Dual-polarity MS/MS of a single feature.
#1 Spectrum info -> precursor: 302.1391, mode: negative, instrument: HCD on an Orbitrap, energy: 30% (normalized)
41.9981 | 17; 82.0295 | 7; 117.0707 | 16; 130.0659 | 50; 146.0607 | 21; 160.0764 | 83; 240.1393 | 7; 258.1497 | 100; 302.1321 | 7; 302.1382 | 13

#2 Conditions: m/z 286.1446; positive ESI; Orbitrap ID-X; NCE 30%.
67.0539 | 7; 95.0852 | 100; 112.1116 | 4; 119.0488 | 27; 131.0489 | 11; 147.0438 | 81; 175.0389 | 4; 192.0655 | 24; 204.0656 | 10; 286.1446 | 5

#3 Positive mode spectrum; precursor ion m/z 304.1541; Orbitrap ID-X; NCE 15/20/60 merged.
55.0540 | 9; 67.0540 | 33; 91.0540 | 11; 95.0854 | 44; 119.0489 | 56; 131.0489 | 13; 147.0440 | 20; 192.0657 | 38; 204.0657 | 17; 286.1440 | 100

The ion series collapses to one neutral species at 303.1464 from 302.1391 as [M-H]-, 303.1479 from 286.1446 as [M+H-H2O]+, 303.1468 from 304.1541 as [M+H]+.
Question: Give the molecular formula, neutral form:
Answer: C17H21NO4
Question: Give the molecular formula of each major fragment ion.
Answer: from the [M+H]+ precursor, 286.1440 C17H20NO3+, 192.0657 C10H10NO3+, 119.0489 C8H7O+, 95.0854 C7H11+, 67.0540 C5H7+
Question: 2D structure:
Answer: O=C1OC(C(=O)NCC2(O)CCCCC2)Cc2ccccc21
